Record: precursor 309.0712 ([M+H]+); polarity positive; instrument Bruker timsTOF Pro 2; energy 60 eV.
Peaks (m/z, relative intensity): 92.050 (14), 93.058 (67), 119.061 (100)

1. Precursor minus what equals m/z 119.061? C7H7FO3S
2. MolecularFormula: C14H13FN2O3S
3. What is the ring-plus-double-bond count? 9
4. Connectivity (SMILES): c1(OC)cc(S(=O)(=O)N2CCc3cnccc32)ccc1F
